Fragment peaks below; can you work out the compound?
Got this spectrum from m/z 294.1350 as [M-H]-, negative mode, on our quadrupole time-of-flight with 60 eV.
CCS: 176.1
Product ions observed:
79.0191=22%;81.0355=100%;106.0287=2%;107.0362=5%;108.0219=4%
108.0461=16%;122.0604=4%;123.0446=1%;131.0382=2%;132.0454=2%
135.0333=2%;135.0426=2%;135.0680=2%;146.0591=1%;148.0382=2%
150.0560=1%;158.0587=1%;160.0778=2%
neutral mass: 295.1420
precursor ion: C15H20NO5-
formula: C15H21NO5
rdbe: 6
name: 3-ethoxy-2,2-dimethyl-1-(5-methylfuran-3-amido)cyclobutane-1-carboxylic acid
smiles: CCOC1CC(NC(=O)c2coc(C)c2)(C(=O)O)C1(C)C
